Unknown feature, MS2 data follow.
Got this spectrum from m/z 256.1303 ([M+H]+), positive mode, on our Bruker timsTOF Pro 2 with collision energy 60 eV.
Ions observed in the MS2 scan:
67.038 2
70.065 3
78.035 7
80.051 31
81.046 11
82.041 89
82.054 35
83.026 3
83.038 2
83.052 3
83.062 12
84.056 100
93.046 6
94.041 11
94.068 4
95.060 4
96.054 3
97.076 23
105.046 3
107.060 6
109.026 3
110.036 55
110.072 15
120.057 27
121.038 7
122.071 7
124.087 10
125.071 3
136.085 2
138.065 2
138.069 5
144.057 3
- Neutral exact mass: 255.1219
- Give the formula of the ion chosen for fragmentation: C11H18N3O4+
- What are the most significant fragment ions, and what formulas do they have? 124.087 C6H10N3+; 120.057 C6H6N3+; 110.072 C5H8N3+; 110.036 C4H4N3O+; 97.076 C5H9N2+; 94.041 C4H4N3+; 84.056 C3H6N3+; 82.041 C3H4N3+
- Assign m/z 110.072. C5H8N3+
- From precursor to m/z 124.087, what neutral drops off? C5H8O4
- What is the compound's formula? C11H17N3O4
- What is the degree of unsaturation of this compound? 5
- Notes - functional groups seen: carboxylic acid, amide, methoxy, pyrazole
- Structure, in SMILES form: COCCC(=O)Nc1cnn(C(C)(C)C(=O)O)c1
